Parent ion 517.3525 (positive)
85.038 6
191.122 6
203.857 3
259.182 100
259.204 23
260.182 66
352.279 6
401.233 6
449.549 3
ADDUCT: [2M+H]+
NEUTRAL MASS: 258.1732
FORMULA: C16H22N2O
FRAGMENTS: 259.182 C16H23N2O+
SMILES: CNC(=O)c1ccc(CNC23CCCCC2C3)cc1
INSTRUMENT: Bruker timsTOF Pro 2
COLLISION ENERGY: 20 eV
CCS: 227.2
